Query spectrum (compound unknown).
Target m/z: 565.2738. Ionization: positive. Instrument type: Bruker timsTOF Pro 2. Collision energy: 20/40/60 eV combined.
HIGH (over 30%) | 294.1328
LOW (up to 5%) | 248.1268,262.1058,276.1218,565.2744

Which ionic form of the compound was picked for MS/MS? [2M+Na]+
How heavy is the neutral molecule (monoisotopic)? 271.1420
What's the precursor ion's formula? C26H42N2NaO10+
Candidate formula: C13H21NO5
What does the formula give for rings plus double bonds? 4
Groups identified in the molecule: carboxylic acid; amide; alcohol; methoxy; piperidine
Elucidated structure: COC1(CC(=O)N2CCC(O)(C(=O)O)CC2)CCC1
What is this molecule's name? 4-hydroxy-1-[2-(1-methoxycyclobutyl)acetyl]piperidine-4-carboxylic acid
